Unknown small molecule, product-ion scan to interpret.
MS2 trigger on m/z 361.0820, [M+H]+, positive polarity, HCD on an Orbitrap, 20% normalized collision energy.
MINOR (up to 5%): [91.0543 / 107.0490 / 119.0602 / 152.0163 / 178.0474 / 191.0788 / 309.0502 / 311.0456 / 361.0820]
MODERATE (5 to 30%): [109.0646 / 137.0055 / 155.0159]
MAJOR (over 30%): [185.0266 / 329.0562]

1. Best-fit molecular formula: C15H15F3N2O3S
2. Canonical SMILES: c1cc(CNS(=O)(=O)c2ccccc2COC)nc(C(F)(F)F)c1
